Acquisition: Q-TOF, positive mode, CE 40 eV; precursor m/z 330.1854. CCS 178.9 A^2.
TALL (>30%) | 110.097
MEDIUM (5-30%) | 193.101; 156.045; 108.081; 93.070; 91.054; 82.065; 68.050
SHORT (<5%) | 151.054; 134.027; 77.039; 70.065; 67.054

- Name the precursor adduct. [M+H]+
- Empirical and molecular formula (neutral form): C15H27N3O3S
- Top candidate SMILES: CC(C)NS(=O)(=O)C1CCN(C(=O)C2CCC(C3CC3)N2)C1
